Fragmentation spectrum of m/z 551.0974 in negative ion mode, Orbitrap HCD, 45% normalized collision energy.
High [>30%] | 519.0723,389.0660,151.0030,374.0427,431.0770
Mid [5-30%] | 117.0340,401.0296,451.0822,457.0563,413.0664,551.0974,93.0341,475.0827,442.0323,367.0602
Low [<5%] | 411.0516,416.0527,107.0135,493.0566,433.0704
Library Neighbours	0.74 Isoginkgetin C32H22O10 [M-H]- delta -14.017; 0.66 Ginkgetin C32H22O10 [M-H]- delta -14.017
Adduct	[M-H]-
Formula	C31H20O10
Diagnostic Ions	151.0030 = flavonoid A-ring RDA ion (1,3A-)
Rdbe	22
Class	Phenylpropanoids and polyketides / Flavonoids
Np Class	Shikimates and Phenylpropanoids / Flavonoids
Smiles	COc1ccc(-c2cc(=O)c3c(O)cc(O)cc3o2)cc1-c1c(O)cc(O)c2c(=O)cc(-c3ccc(O)cc3)oc12
Name	Bilobetin
Reported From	Ginkgo biloba, Taxus baccata and others
